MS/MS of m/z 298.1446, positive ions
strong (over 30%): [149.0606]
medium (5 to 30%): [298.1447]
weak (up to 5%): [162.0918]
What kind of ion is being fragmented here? [M+H]+. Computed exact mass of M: 297.1365. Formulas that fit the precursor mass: C13H22F3NOS (-0.3 ppm), C18H19NO3 (+2.8 ppm), C8H20FN7O2S (-3.4 ppm); 25 CHNOPSFCl formulas within 10 ppm. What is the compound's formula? C18H19NO3. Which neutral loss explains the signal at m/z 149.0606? C9H11NO. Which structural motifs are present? secondary amine; benzene ring. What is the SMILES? O1CCOc2c(CNCC3Cc4ccccc4O3)cccc21. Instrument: Bruker timsTOF Pro 2. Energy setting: 20 eV. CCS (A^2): 170.5.
